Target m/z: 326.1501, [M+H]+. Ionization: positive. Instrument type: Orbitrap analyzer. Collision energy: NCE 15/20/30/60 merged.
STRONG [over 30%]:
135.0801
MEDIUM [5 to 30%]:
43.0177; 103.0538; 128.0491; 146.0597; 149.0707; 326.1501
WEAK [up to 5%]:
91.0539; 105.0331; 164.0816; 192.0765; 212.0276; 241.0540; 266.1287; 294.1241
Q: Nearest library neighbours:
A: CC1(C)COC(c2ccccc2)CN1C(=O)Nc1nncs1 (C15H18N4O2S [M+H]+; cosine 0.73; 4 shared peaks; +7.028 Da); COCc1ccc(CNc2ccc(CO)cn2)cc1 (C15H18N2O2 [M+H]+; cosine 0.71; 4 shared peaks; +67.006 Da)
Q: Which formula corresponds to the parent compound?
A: C18H19N3O3
Q: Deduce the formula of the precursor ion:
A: C18H20N3O3+
Q: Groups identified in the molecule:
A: methoxy; benzene ring; pyridine
Q: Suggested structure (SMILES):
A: COC(C)(c1ccccc1)c1nc(-c2ccc(C)n(C)c2=O)no1
